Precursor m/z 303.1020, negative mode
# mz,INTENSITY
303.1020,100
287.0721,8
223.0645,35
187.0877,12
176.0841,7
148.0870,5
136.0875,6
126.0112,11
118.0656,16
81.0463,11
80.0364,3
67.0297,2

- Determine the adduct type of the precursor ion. [M-H]-
- From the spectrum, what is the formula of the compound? C15H17ClN4O
- Assign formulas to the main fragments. 223.0645 C11H12ClN2O-, 187.0877 C11H11N2O-, 118.0656 C8H8N-
- Propose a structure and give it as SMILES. CN(Cc1c[nH]cn1)C1CCN(c2ccccc2Cl)C1=O
- Instrument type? Bruker timsTOF Pro 2
- Energy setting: stepped 20/40/60 eV
- Collision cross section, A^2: 169.2
